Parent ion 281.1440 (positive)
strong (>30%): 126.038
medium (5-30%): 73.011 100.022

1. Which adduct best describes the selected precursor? [M+H]+
2. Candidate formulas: C8H15F3N8 (-1.6 ppm), C13H20N4OS (+3.4 ppm), C15H21ClN2O (+8.9 ppm); 19 CHNOPSFCl formulas within 10 ppm
3. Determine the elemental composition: C13H20N4OS
4. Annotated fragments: 126.038 C6H8NS+; 100.022 C4H6NS+
5. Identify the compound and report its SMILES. Cc1csc(C(C)NCc2nc(C(C)(C)C)no2)n1
6. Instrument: Bruker timsTOF Pro 2
7. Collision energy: 40 eV
8. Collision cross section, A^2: 164.2
